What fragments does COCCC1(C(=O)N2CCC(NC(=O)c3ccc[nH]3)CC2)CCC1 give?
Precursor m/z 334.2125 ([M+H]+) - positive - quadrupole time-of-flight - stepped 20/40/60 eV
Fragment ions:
major, over 30% at m/z 79.0551 [C6H7+] / 81.0705 [C6H9+] / 113.0968 [C7H13O+] / 141.0916 [C8H13O2+].
moderate, 5 to 30% at m/z 77.0396 [C6H5+] / 83.0864 [C6H11+] / 181.1347 [C10H17N2O+] / 209.1657 [C12H21N2O+] / 302.1865 [C17H24N3O2+] / 334.2133 [C18H28N3O3+].
minor, up to 5% at m/z 94.0294 [C5H4NO+] / 110.0604 [C6H8NO+] / 138.0915 [C8H12NO+] / 164.1075 [C10H14NO+] / 207.1132 [C11H15N2O2+] / 274.1558 [C15H20N3O2+].
